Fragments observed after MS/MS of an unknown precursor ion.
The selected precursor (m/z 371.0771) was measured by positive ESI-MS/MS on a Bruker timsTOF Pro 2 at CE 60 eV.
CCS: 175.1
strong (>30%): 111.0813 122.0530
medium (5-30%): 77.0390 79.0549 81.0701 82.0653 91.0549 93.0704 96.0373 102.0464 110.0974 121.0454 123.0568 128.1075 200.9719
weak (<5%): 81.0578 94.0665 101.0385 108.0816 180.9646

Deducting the [M+H]+ adduct from the precursor gives 371.0771 - 1.0073 = 370.0698 Da.
Elemental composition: C16H20BrFN2O2, +1.6 ppm, RDBE 7.
Peak-by-peak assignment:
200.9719 C8H7BrF+, loss of C8H14N2O2
122.0530 C8H7F+, loss of C8H14BrN2O2
121.0454 C8H6F+, loss of C8H15BrN2O2
111.0813 C7H11O+, loss of C9H10BrFN2O
102.0464 C8H6+, loss of C8H15BrFN2O2
93.0704 C7H9+, loss of C9H12BrFN2O2
82.0653 C5H8N+, loss of C11H13BrFNO2
81.0701 C6H9+, loss of C10H12BrFN2O2
77.0390 C6H5+, loss of C10H16BrFN2O2; phenyl
Fragment-to-structure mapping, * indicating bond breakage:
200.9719 *C(C)c1ccc(Br)cc1F
122.0530 *c1ccc(C(*)C)c(F)c1
121.0454 *c1ccc(C(*)C)c(F)c1
111.0813 *C1CC12CCOCC2
Structure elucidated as CC(NC(=O)NC1CC12CCOCC2)c1ccc(Br)cc1F; its formula is C16H20BrFN2O2.
